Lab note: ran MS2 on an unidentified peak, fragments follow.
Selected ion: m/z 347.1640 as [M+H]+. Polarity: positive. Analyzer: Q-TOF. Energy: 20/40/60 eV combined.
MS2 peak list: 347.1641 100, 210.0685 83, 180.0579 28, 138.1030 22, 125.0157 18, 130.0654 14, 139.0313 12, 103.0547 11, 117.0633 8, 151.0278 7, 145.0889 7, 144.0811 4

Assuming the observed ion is [M+H]+, M is 347.1640 - 1.0073 = 346.1567 Da.
Taking C18H23ClN4O from the 65 candidates at 10 ppm (+2.0 ppm error, RDBE 9).
What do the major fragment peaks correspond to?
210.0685 C11H13ClNO+, loss of C7H11N3
180.0579 C10H11ClN+, loss of C8H13N3O
145.0889 C10H11N+, loss of C8H13ClN3O
144.0811 C10H10N+, loss of C8H14ClN3O
139.0313 C8H8Cl+, loss of C10H16N4O
138.1030 C7H12N3+, loss of C11H12ClNO
130.0654 C9H8N+, loss of C9H16ClN3O
125.0157 C7H6Cl+, loss of C11H18N4O; chlorobenzyl
103.0547 C8H7+, loss of C10H17ClN4O
It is (2R)-2-(4-chlorophenyl)-4-({5H,6H,7H,8H,9H-[1,2,4]triazolo[4,3-a]azepin-3-yl}methyl)morpholine, C18H23ClN4O; SMILES string Clc1ccc(C2CN(Cc3nnc4n3CCCCC4)CCO2)cc1.
